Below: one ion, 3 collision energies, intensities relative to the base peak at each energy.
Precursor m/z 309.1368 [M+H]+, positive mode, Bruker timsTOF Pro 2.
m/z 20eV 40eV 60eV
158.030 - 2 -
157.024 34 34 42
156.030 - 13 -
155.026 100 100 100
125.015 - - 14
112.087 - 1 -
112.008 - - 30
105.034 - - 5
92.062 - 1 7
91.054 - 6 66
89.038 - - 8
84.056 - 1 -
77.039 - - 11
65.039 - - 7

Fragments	155.026 C8H8ClO+; 77.039 C6H5+
Formula	C16H21ClN2O2
Smiles	COc1ccc(CNCC2CC(=O)N(C3CC3)C2)c(Cl)c1
